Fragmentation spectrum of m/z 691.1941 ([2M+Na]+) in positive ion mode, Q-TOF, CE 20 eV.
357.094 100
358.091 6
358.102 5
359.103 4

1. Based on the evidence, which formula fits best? C16H13F3N4O
